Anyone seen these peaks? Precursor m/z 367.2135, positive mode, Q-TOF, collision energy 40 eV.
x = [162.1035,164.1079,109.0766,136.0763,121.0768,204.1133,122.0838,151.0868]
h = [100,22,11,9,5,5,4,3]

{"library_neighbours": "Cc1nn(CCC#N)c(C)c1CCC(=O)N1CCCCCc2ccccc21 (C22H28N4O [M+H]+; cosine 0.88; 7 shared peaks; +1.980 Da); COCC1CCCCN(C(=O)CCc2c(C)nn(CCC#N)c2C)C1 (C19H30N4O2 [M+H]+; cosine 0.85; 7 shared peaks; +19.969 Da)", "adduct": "[M+H]+", "formula": "C21H26N4O2", "fragments": "204.1133 C11H14N3O+, 164.1079 C10H14NO+, 162.1035 C9H12N3+, 136.0763 C8H10NO+, 122.0838 C7H10N2+, 121.0768 C7H9N2+, 109.0766 C6H9N2+", "rdbe": "11", "name": "3-{4-[3-(6-methoxy-1,2,3,4-tetrahydroquinolin-1-yl)-3-oxopropyl]-3,5-dimethyl-1H-pyrazol-1-yl}propanenitrile", "smiles": "COc1ccc2c(c1)CCCN2C(=O)CCc1c(C)nn(CCC#N)c1C"}
